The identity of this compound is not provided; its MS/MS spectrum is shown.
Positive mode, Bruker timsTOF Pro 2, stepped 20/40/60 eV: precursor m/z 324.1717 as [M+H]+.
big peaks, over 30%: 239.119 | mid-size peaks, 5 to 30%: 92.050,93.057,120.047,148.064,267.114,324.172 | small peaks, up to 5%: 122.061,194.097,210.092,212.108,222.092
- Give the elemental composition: C19H21N3O2
- What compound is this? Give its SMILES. Cc1ccc(C(=O)NC(Cc2ccccc2)C(=O)NC2CC2)cn1
